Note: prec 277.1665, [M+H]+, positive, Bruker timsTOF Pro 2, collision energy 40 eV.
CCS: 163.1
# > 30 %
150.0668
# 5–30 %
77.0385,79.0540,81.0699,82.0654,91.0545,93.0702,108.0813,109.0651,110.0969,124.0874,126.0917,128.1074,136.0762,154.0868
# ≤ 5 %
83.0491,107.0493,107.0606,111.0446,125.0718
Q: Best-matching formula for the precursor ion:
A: C14H21N4O2+
Q: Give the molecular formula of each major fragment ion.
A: 154.0868 C8H12NO2+; 150.0668 C7H8N3O+; 126.0917 C7H12NO+
Q: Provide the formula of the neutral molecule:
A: C14H20N4O2
Q: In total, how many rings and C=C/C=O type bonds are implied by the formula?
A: 7
Q: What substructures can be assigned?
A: alcohol; urea; pyrrolidine
Q: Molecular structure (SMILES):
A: c1c(NC(=O)N2CCC3CCC(O)C32)nnc(C)c1C
